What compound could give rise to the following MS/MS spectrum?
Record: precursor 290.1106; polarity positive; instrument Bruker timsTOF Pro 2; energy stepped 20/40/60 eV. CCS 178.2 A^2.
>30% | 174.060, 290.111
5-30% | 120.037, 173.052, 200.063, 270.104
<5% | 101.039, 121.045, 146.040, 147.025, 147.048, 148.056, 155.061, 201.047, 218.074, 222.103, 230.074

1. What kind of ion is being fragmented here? [M+H]+
2. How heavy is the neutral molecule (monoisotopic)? 289.1027
3. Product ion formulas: 270.104 C15H13FN3O+; 230.074 C12H9FN3O+; 218.074 C11H9FN3O+
4. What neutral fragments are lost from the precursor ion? FH (hydrogen fluoride) to 270.104
5. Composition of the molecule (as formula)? C15H13F2N3O
6. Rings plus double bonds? 10
7. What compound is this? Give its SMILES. O=C(NCC1(F)CC1)c1ccc(-c2cncnc2)cc1F
